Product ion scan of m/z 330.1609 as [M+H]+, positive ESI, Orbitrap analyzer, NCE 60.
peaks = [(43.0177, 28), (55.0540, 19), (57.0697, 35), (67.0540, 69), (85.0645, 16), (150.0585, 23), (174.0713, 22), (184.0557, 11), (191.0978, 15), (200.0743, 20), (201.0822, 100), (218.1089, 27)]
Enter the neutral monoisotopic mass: 329.1540. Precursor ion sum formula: C18H21FN3O2+. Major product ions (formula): 218.1089 C12H13FN3+; 201.0822 C12H10FN2+; 67.0540 C5H7+; 57.0697 C4H9+; 43.0177 C2H3O+. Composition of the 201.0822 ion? C12H10FN2+. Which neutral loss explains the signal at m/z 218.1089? C6H8O2. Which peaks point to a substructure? 57.0697 = butyl cation. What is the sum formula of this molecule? C18H20FN3O2. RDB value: 10. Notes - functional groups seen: amide, benzene ring, pyrazole, aryl fluoride. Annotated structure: O=C(Nc1nn(-c2ccc(F)cc2)c2c1CCC2)C1CCOCC1.
